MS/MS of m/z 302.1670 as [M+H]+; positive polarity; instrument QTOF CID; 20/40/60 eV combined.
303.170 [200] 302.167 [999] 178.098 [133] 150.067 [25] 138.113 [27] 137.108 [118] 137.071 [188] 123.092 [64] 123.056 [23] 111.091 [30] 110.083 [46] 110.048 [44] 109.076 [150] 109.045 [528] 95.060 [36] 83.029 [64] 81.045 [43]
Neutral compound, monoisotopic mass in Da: 301.1590
Composition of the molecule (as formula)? C17H20FN3O
Which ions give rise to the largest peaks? 178.098 C9H12N3O+, 137.071 C7H9N2O+, 109.076 C6H9N2+, 109.045 C7H6F+, 95.060 C5H7N2+, 81.045 C4H5N2+
What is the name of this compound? N-cyclopropyl-3-ethyl-N-[(3-fluorophenyl)methyl]-1-methyl-1H-pyrazole-5-carboxamide
Deduced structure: CCc1cc(C(=O)N(Cc2cccc(F)c2)C2CC2)n(C)n1
